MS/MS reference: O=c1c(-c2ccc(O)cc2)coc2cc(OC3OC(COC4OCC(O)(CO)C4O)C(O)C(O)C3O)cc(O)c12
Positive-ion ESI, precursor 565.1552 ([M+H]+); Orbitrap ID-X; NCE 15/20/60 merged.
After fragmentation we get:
Large [over 30%]	271.060 [C15H11O5+] 433.113 [C21H21O10+]
Medium [5 to 30%]	153.018 [C7H5O4+] 215.071
Small [up to 5%]	69.033 [C4H5O+] 115.039 [C5H7O3+] 133.049 [C5H9O4+] 149.023 [C8H5O3+] 243.065 [C14H11O4+] 253.050 [C15H9O4+]
